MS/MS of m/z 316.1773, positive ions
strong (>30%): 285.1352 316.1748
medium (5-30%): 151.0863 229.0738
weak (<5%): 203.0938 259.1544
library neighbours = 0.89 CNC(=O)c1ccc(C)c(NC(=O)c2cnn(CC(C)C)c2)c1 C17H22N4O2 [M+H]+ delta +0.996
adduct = [M+H]+
formula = C16H21N5O2
rdbe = 9
smiles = n1(CC(C)C)cc(C(=O)Nc2ccc(NC(=O)NC)cc2)cn1
instrument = Bruker timsTOF Pro 2
collision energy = 20 eV
ccs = 176.4
